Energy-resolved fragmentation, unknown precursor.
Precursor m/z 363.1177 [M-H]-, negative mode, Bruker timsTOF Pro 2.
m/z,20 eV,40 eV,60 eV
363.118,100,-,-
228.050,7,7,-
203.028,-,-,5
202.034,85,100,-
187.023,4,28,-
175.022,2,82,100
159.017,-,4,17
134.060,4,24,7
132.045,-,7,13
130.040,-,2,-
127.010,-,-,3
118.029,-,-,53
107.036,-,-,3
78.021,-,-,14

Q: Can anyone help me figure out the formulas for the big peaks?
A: 202.034 C6H3F3N5-; 187.023 C6H2F3N4-; 134.060 C8H8NO-; 132.045 C8H6NO-; 118.029 C7H4NO-
Q: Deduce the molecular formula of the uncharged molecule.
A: C16H15F3N6O
Q: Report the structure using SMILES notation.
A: Oc1ccccc1N1CCN(c2ccc3nnc(C(F)(F)F)n3n2)CC1
